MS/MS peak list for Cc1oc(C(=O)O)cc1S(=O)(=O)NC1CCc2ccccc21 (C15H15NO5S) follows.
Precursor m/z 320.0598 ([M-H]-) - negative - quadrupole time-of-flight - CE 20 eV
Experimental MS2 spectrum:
s [over 30%]:
196.044, 276.070
m [5 to 30%]:
130.066, 160.007, 194.028
Ion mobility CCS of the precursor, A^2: 191.1
